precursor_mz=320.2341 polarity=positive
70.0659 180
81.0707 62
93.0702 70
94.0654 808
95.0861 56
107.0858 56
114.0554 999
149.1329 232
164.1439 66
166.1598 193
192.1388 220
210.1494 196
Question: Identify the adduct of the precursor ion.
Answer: [M+H]+
Question: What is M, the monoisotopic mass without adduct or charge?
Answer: 319.2260
Question: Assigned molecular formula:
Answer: C18H29N3O2
Question: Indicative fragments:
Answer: 70.0659 = pyrrolinium (proline/pyrrolidine immonium)
Question: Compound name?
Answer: 2-(2-hydroxy-5-methylcyclohexyl)-N-[(1-methyl-1H-pyrrol-2-yl)methyl]pyrrolidine-1-carboxamide
Question: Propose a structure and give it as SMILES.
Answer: c1cc(CNC(=O)N2CCCC2C2CC(C)CCC2O)n(C)c1
Question: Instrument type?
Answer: Bruker timsTOF Pro 2
Question: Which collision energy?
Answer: 40 eV
Question: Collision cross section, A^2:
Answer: 180.8
